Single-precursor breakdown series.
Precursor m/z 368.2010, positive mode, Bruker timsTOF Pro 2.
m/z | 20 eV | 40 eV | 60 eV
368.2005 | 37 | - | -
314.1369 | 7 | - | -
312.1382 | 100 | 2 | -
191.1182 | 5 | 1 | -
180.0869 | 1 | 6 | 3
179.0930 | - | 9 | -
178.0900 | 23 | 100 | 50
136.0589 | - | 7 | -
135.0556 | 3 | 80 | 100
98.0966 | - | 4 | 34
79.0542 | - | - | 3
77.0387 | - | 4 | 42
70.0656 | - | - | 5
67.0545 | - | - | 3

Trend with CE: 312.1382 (C14H22N3O3S+) dominant early, 135.0556 (C7H7N2O+) dominant late.
1. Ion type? [M+H]+
2. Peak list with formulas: 312.1382 C14H22N3O3S+; 178.0900 C7H16NO2S+; 135.0556 C7H7N2O+; 98.0966 C6H12N+; 77.0387 C6H5+
3. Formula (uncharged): C18H29N3O3S
4. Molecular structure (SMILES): C1(c2cc(C(=O)N(C)C3CCCC3S(C)(=O)=O)nn2C(C)(C)C)CC1
